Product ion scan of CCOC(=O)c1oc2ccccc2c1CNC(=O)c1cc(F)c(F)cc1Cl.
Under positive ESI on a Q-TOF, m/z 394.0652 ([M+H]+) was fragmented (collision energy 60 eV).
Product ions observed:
77.0385;14
91.0543;87
103.0545;50
119.0497;19
131.0495;11
145.0289;5
146.9812;16
147.0446;77
174.9767;29
175.0397;100
CCS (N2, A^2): 186.7
